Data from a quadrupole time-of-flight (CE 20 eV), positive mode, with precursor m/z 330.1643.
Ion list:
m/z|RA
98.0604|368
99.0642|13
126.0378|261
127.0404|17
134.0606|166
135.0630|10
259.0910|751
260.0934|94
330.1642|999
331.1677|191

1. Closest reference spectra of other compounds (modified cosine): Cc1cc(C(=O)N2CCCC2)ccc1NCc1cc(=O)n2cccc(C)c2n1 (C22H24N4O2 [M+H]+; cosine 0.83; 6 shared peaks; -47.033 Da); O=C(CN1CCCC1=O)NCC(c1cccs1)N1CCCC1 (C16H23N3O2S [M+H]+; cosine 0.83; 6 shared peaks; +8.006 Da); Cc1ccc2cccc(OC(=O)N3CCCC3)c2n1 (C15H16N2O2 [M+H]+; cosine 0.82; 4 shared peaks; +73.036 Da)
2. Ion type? [M+H]+
3. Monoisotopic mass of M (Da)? 329.1562
4. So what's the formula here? C18H23N3OS
5. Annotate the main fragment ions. 259.0910 C14H15N2OS+, 126.0378 C6H8NS+, 98.0604 C5H8NO+
6. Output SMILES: c1sc(CC)nc1CNc1ccc(C(=O)N2CCCC2)cc1C
